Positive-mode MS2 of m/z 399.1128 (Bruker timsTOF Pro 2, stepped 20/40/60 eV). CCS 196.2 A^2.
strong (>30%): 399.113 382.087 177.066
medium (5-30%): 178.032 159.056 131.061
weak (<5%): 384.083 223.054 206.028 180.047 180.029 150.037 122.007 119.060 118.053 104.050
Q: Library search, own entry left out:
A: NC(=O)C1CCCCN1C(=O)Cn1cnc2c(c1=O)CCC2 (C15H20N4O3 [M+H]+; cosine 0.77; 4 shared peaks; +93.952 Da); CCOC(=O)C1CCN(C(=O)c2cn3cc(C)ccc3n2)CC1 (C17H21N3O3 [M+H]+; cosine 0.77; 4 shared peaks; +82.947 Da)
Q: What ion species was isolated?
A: [M+H]+
Q: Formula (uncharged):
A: C19H18N4O4S
Q: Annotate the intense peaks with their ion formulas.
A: 382.087 C19H16N3O4S+; 178.032 C9H8NOS+; 177.066 C9H9N2O2+
Q: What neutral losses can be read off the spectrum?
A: H3N (ammonia) to 382.087
Q: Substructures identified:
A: ester; amide; benzene ring; thiophene; imidazole
Q: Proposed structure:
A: NC(=O)c1c(NC(=O)COC(=O)Cn2cnc3ccccc32)sc2c1CCC2
